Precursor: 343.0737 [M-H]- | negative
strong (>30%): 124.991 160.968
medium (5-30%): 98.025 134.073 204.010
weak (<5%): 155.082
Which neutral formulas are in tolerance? C7H17ClF4N6OS (+0.2 ppm), C9H14F6N2O5 (+0.8 ppm), C14H18Cl2N4O2 (+0.9 ppm), C8H18ClF4N4O2P (+5.2 ppm); 110 CHNOPSFCl formulas within 10 ppm. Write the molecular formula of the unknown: C14H18Cl2N4O2. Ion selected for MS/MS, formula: C14H17Cl2N4O2-. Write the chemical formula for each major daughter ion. 204.010 C7H8Cl2N3-, 160.968 C5H3Cl2N2-, 124.991 C5H2ClN2-. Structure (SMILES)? CCN1CC(C(=O)NCCNc2ncc(Cl)cc2Cl)CC1=O. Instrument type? Bruker timsTOF Pro 2. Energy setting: 40 eV. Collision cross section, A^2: 179.2.
